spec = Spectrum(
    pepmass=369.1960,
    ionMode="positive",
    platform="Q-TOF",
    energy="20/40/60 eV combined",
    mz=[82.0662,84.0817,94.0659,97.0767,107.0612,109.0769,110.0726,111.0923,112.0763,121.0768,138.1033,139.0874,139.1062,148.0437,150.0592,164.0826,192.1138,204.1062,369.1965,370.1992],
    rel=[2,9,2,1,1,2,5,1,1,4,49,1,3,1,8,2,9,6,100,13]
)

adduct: [M+H]+
formula: C17H28N4O3S
name: 1-(butane-1-sulfonyl)-N-{2-methyl-2H,4H,5H,6H-cyclopenta[c]pyrazol-3-yl}piperidine-4-carboxamide
smiles: C(CC)CS(=O)(=O)N1CCC(C(=O)Nc2c3c(nn2C)CCC3)CC1
